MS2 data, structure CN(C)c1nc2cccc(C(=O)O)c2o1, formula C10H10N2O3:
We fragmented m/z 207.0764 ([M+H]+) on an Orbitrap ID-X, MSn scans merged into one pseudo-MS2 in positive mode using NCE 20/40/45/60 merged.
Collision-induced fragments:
>30%: m/z 207.076 [C10H11N2O3+]	163.087 [C9H11N2O+]	164.034 [C8H6NO3+]	148.063 [C8H8N2O+]	120.044 [C7H6NO+]	192.053 [C9H8N2O3+]
5-30%: m/z 146.047 [C8H6N2O+]	65.038	67.042	174.042 [C9H6N2O2+]	91.042 [C6H5N+]	147.055 [C8H7N2O+]	50.015	66.034	119.037 [C7H5NO+]	63.023	76.018	118.052 [C7H6N2+]	92.026	93.033
